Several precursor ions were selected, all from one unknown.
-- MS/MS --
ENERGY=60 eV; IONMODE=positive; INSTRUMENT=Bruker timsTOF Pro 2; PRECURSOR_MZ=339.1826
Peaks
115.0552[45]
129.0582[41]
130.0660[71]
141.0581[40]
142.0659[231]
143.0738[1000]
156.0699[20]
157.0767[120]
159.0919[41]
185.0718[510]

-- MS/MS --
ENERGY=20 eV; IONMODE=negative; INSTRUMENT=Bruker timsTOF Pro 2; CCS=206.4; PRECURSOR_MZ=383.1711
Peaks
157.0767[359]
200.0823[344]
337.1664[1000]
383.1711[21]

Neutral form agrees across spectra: 338.1753 from 339.1826 as [M+H]+, 338.1729 from 383.1711 as [M+HCOO]-.
Candidate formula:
C19H22N4O2
Label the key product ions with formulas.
from the [M+HCOO]- precursor, 337.1664 C19H21N4O2-, 200.0823 C11H10N3O-, 157.0767 C10H9N2-
Annotated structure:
CCc1noc(CC)c1CNC(=O)NCc1ccc2ncccc2c1
